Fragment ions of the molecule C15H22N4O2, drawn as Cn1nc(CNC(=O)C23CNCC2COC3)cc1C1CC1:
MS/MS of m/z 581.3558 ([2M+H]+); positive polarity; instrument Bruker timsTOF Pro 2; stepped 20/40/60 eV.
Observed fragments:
273.172 / 14% "C15H21N4O+"; 291.182 / 100% "C15H23N4O2+"
